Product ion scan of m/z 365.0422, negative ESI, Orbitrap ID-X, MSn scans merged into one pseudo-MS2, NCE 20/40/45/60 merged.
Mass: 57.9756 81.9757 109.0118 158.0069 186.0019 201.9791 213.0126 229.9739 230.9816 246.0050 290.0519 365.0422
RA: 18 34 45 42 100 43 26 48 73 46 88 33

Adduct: [M-H]-
Formula: C19H14N2O2S2
Rdbe: 14
Smiles: COc1ccc(-c2csc3[nH]c(=S)n(-c4ccccc4)c(=O)c23)cc1
